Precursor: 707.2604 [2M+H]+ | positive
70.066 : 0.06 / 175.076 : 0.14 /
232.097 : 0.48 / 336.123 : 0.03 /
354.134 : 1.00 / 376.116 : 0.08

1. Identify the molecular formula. C20H19NO5
2. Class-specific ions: 70.066 = pyrrolinium (proline/pyrrolidine immonium)
3. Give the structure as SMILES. C1CCN(C(=O)Cc2cccc(C(=O)O)c2)C1c1ccc2c(c1)OCO2
4. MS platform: Bruker timsTOF Pro 2
5. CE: 40 eV
6. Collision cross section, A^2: 248.3
